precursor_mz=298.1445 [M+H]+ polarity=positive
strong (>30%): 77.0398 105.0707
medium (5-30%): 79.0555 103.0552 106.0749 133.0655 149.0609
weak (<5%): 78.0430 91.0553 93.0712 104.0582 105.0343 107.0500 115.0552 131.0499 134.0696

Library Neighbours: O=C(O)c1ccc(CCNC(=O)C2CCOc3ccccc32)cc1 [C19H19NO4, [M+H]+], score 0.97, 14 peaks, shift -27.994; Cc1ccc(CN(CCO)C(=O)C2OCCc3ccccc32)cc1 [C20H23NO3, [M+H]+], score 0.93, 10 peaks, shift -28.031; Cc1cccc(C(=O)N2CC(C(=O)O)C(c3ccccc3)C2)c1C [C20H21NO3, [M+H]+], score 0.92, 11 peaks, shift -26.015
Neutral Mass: 297.1365
Formula: C18H19NO3
Fragments: 133.0655 C9H9O+; 105.0707 C8H9+; 103.0552 C8H7+; 79.0555 C6H7+; 77.0398 C6H5+
Diagnostic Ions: 91.0553 = benzyl/tropylium; 77.0398 = phenyl
Rdbe: 10
Smiles: c1ccc2c(c1)OCCC2NCc1cccc2c1OCCO2
Instrument: Bruker timsTOF Pro 2
Collision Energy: 60 eV
Ccs: 242.4
